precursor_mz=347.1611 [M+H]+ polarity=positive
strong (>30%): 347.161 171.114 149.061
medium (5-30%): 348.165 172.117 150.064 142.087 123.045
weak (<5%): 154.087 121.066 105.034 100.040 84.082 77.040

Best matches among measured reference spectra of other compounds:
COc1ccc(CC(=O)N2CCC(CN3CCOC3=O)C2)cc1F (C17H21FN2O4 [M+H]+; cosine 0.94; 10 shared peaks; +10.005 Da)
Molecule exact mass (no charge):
346.1529
Which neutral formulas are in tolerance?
C14H29F2O3PS (-1.4 ppm), C18H22N2O5 (+2.7 ppm), C12H24F2N2O7 (-3.9 ppm), C10H25Cl2FN8 (-7.2 ppm), C12H27ClN2O7 (+9.1 ppm); 65 CHNOPSFCl formulas within 10 ppm
So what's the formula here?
C18H22N2O5
What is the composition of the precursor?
C18H23N2O5+
Can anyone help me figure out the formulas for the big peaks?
171.114 C8H15N2O2+; 149.061 C9H9O2+; 142.087 C7H12NO2+; 123.045 C7H7O2+; 121.066 C8H9O+; 100.040 C4H6NO2+; 77.040 C6H5+
Diagnostic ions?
77.040 = phenyl
Identify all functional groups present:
amide, carbamate, benzene ring, pyrrolidine
Tentative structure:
O=C(Cc1ccc2c(c1)OCCO2)N1CCC(CN2CCOC2=O)C1
Instrument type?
Bruker timsTOF Pro 2
Energy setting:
stepped 20/40/60 eV
Collision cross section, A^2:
180.9
